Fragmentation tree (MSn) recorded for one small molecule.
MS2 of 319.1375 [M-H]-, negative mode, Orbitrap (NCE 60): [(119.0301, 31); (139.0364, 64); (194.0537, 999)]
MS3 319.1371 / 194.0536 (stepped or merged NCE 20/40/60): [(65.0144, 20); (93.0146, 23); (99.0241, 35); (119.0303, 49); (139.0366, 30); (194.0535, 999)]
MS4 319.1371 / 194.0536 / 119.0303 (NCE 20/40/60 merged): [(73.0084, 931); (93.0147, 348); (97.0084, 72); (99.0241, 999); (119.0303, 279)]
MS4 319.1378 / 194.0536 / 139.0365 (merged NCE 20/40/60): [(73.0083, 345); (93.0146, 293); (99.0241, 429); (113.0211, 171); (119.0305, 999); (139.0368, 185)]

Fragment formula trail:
C16H17F2N4O-, minus C7H11NO gives C9H6F2N3-, minus CHN3 gives C8H5F2-
Q: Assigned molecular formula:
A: C16H18F2N4O
Q: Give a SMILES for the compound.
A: [nH]1nc(NC(=O)CCC2CCNC2)cc1-c1cc(F)cc(F)c1
